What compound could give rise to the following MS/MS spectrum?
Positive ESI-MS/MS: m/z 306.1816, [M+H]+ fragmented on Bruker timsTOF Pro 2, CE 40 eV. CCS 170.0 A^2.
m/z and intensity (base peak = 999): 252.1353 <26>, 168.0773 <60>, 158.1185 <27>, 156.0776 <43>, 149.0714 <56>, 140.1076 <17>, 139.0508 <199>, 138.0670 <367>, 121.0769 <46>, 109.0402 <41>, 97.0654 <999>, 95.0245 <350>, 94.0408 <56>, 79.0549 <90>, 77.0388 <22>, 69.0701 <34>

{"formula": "C16H23N3O3", "smiles": "O=C(c1ccnn1C1CCC1)N1CCOC2(CCCOC2)C1"}
